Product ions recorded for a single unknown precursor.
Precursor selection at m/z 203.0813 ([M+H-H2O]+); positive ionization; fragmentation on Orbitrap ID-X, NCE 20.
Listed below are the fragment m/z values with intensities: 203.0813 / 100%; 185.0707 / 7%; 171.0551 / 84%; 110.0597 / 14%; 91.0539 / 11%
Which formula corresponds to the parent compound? C11H12N2O3
Please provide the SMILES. O=C(O)C1CC(=O)N(Cc2ccccn2)C1
